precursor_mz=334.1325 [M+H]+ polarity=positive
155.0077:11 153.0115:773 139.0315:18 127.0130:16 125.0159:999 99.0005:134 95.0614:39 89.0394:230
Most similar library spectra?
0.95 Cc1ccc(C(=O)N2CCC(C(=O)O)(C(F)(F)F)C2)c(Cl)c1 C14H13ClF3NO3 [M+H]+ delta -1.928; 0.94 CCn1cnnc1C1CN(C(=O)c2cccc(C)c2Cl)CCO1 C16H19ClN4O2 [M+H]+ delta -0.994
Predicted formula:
C17H20ClN3O2
Which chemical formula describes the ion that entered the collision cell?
C17H21ClN3O2+
Can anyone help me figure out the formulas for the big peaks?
153.0115 C8H6ClO+, 125.0159 C7H6Cl+, 89.0394 C7H5+
Detected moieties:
amide, alcohol, benzene ring, pyrrolidine, pyrazole, aryl chloride
Inferred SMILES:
Cc1ccc(C(=O)N2CC(CO)C(c3cnn(C)c3)C2)c(Cl)c1
Instrument:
Bruker timsTOF Pro 2
CE:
60 eV
Collision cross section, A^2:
179.5
